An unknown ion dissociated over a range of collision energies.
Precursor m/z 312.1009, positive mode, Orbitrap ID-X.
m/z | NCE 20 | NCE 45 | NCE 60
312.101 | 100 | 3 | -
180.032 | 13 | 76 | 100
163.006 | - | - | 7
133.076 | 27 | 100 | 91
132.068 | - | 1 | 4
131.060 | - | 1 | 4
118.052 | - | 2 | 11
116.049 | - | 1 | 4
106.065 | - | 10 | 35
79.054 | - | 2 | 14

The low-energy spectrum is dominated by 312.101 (C16H15ClN5+), the high-energy spectrum by 180.032 (C8H7ClN3+).
Fragmented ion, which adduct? [M+H]+. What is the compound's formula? C16H14ClN5. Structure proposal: Clc1ccc2ncnc(N3C4CCC3c3cn[nH]c3C4)c2c1.
